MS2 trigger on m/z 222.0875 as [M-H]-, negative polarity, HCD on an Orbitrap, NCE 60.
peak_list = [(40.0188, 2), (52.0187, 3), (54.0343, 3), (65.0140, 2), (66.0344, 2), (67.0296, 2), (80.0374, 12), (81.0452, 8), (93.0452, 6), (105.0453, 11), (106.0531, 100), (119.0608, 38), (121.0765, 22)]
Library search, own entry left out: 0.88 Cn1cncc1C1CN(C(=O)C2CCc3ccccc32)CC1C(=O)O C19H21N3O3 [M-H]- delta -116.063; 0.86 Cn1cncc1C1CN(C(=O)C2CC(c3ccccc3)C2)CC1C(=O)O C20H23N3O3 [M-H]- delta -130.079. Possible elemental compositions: C5H14ClN7O (-0.3 ppm), C8H15F2N3S (-3.1 ppm), C10H16ClF2N (+3.8 ppm), C10H13N3O3 (-4.1 ppm). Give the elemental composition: C10H13N3O3. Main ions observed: 121.0765 C7H9N2-; 119.0608 C7H7N2-; 106.0531 C6H6N2-; 105.0453 C6H5N2-; 80.0374 C4H4N2-. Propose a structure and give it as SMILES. CN1C(=O)CC(C(=O)O)C1c1ccnn1C.
